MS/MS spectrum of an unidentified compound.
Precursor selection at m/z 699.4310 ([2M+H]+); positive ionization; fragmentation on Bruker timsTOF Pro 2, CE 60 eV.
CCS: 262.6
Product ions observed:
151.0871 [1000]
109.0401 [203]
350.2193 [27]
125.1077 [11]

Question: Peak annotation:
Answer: 151.0871 C8H11N2O+, 109.0401 C5H5N2O+
Question: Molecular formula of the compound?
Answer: C17H27N5O3
Question: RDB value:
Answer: 7
Question: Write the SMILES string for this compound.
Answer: COCCN1C(=O)NC2CN(C(=O)c3cnn(C(C)C)c3C)CCC21
